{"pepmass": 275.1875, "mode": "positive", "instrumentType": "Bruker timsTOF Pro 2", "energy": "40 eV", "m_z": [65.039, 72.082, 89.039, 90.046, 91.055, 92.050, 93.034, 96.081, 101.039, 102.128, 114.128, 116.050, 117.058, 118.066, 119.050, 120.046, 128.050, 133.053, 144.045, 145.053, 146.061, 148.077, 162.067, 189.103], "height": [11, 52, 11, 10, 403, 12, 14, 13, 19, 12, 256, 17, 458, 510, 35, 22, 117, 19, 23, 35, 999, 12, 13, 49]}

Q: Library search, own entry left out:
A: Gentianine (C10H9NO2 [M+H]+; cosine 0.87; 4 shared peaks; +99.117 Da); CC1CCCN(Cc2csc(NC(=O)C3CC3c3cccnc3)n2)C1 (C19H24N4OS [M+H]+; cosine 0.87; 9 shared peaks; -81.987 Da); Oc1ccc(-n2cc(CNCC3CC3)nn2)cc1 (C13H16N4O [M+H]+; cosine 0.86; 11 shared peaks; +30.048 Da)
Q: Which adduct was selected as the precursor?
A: [M+H]+
Q: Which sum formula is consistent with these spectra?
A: C15H22N4O
Q: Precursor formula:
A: C15H23N4O+
Q: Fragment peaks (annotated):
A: 114.128 C7H16N+; 72.082 C4H10N+
Q: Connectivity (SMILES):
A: CC(C)N(Cc1cn(-c2ccc(O)cc2)nn1)C(C)C
